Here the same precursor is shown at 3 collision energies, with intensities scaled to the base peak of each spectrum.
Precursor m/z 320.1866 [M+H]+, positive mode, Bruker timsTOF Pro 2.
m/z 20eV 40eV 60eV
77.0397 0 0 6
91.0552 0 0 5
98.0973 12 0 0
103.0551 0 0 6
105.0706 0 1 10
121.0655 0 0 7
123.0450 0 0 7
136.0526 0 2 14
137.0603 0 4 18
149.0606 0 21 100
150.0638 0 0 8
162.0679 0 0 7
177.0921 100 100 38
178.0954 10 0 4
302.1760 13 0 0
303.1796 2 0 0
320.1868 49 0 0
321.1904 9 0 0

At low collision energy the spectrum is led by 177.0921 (C11H13O2+); at high energy, 149.0606 (C9H9O2+) takes over.
Formula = C18H25NO4
Smiles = C1COc2cc(C(C)(C)C(=O)NC3CCCCC3O)ccc2O1
